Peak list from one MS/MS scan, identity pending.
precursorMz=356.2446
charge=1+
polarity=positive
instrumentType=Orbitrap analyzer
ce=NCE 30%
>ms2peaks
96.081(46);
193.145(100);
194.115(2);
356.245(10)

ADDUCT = [M+H]+
NEUTRAL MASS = 355.2372
PRECURSOR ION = C20H30N5O+
FORMULA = C20H29N5O
GROUPS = amide, tertiary amine, benzene ring, piperidine
SMILES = C1CN(CC(=O)N(c2ccccc2)C(C)C)CCC1c1nncn1CC
